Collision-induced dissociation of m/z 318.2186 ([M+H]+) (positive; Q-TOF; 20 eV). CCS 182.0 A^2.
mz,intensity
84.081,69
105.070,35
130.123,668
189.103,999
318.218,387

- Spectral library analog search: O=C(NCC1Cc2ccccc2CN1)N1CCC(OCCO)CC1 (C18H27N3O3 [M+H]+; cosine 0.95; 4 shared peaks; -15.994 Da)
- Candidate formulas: C18H27N3O2 (+3.1 ppm), C8H25F2N9O2 (+4.4 ppm), C13H25F2N7 (-8.3 ppm); 13 CHNOPSFCl formulas within 10 ppm
- What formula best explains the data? C18H27N3O2
- What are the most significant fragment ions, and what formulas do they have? 189.103 C11H13N2O+; 130.123 C7H16NO+; 105.070 C8H9+; 84.081 C5H10N+
- Are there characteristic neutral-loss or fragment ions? 84.081 = tetrahydropyridinium (piperidine type)
- Deduced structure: CCOC1CCN(C(=O)NCC2Cc3ccccc3CN2)CC1
